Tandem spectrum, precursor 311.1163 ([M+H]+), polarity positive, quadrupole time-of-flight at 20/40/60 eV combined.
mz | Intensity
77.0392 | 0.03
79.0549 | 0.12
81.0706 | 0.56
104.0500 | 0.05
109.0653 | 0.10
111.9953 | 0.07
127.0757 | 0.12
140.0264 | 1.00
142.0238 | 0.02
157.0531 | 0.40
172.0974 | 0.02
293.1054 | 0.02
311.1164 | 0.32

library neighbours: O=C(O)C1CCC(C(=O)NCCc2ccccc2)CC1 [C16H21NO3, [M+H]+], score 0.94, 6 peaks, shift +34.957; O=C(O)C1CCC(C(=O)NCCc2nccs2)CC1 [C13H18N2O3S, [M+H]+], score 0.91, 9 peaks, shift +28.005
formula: C15H19ClN2O3
groups: carboxylic acid; amide; pyridine; aryl chloride
smiles: CC(NC(=O)C1CCC(C(=O)O)CC1)c1ccc(Cl)cn1
name: 4-{[(1S)-1-(5-chloropyridin-2-yl)ethyl]carbamoyl}cyclohexane-1-carboxylic acid
